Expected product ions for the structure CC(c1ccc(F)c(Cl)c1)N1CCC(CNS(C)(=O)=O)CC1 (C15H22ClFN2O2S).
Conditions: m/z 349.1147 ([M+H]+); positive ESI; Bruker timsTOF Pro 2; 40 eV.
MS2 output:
tall, over 30%:
157.022 [C8H7ClF+]
medium, 5 to 30%:
98.097 [C6H12N+] / 101.039 [C8H5+] / 102.047 [C8H6+] / 121.046 [C8H6F+] / 137.016 / 193.101
